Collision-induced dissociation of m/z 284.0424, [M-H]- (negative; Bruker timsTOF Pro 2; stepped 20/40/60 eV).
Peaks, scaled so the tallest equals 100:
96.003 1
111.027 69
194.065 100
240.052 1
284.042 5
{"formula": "C12H15NO3S2", "smiles": "CCc1ccc(C(=O)NC2(C(=O)O)CCSC2)s1"}
